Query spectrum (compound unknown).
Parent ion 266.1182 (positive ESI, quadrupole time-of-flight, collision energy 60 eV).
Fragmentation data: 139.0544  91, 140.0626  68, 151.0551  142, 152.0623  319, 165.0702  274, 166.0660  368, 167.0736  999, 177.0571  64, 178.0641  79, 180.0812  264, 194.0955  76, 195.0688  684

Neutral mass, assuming [M+H-CH3OH]+: 266.1182 + 31.0189 = 297.1371 Da.
Filtering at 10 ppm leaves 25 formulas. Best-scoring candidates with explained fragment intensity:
C18H19NO3 +2.2 ppm, 100%
C10H23N3O5S +4.4 ppm, 100%
C12H20N5O2P +5.6 ppm, 100%
C11H16FN7O2 +7.4 ppm, 100%
Fragment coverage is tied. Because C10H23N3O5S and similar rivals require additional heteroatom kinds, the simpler C18H19NO3 is chosen (+2.2 ppm; RDBE 10).
Fragments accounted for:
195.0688 C13H9NO+, loss of C4H7O
167.0736 C12H9N+, loss of C5H7O2
166.0660 C12H8N+, loss of C5H8O2
165.0702 C13H9+, loss of C4H7NO2
152.0623 C12H8+, loss of C5H8NO2
Rough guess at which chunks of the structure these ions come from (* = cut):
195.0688 *C(=O)N(*)c1ccccc1-c1ccccc1
167.0736 *N(*)c1ccccc1-c1ccccc1
166.0660 *N(*)c1ccccc1-c1ccccc1
152.0623 *c1ccccc1-c1ccccc1
Structure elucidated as O(C)C(=O)CCC(=O)N(C)c1ccccc1-c1ccccc1; its formula is C18H19NO3.
